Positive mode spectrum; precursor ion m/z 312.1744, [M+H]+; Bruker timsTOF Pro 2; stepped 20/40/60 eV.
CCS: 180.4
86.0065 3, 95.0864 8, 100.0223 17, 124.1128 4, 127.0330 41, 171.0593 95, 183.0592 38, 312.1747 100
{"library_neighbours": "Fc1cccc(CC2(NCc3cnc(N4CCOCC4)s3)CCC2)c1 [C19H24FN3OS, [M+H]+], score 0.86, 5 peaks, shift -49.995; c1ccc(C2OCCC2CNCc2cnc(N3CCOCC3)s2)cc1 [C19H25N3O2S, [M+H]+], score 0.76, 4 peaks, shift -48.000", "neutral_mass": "311.1667", "candidate_formulas": "C15H25N3O2S (+1.2 ppm), C20H22FNO (-4.6 ppm), C12H24ClF2N5 (-5.5 ppm), C16H26NO3P (+6.7 ppm), C17H23F2NO2 (-8.2 ppm); 25 CHNOPSFCl formulas within 10 ppm", "formula": "C15H25N3O2S", "fragments": "183.0592 C8H11N2OS+; 171.0593 C7H11N2OS+; 127.0330 C5H7N2S+; 124.1128 C8H14N+; 100.0223 C4H6NS+; 95.0864 C7H11+", "groups": "alcohol, secondary amine, morpholine, thiazole", "smiles": "OC1(CNCc2cnc(N3CCOCC3)s2)CCCCC1"}
